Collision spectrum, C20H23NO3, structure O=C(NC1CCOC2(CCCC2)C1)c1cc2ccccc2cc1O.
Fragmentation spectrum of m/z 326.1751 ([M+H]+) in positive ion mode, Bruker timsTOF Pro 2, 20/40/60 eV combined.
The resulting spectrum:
326.176(31) C20H24NO3+
244.097(15) C14H14NO3+
188.071(64) C11H10NO2+
171.044(100) C11H7O2+
139.112(16) C9H15O+
115.055(51) C9H7+
95.086(16) C7H11+
93.070(15) C7H9+
